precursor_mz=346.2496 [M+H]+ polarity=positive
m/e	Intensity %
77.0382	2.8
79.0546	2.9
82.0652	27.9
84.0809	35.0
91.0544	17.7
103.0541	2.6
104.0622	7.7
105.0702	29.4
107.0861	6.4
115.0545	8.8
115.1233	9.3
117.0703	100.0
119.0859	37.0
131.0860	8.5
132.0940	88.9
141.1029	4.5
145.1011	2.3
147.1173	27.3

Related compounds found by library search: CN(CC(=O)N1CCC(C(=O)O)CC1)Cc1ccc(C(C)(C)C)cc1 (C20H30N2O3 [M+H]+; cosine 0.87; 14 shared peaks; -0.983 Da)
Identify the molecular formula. C20H31N3O2
Major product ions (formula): 132.0940 C10H12+; 119.0859 C9H11+; 117.0703 C9H9+; 84.0809 C5H10N+; 82.0652 C5H8N+
How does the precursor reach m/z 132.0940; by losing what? C10H20N3O2
Structurally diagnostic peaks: 91.0544 = benzyl/tropylium
Inferred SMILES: CC(=O)N1CCC(CN(C)C(=O)NCc2ccc(C(C)(C)C)cc2)C1
Identity: 3-[(1-acetylpyrrolidin-3-yl)methyl]-1-[(4-tert-butylphenyl)methyl]-3-methylurea
Instrument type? Bruker timsTOF Pro 2
Which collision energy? 60 eV
Collision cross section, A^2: 187.6
